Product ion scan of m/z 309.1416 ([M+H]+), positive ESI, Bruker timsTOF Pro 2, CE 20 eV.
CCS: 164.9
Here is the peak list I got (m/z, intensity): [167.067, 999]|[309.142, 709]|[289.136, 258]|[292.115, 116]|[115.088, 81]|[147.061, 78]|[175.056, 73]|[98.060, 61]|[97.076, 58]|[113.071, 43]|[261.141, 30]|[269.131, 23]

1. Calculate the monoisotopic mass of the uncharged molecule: 308.1336
2. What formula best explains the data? C16H18F2N2O2
3. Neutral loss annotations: H3N (ammonia) to 292.115, FH (hydrogen fluoride) to 289.136
4. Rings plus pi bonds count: 8
5. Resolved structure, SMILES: c1cccc(C2(C(=O)N3CCC(C(N)=O)C3)CC(F)(F)C2)c1
